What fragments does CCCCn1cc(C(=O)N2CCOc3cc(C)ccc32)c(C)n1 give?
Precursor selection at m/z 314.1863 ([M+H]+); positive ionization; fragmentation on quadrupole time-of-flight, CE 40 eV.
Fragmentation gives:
mz=109.040 int=100 <C5H5N2O+>
mz=148.076 int=72 <C9H10NO+>
mz=150.092 int=30 <C9H12NO+>
mz=165.104 int=29 <C9H13N2O+>
mz=120.081 int=24 <C8H10N+>
mz=241.098 int=14 <C14H13N2O2+>
mz=258.124 int=11 <C14H16N3O2+>
mz=135.068 int=6 <C8H9NO+>
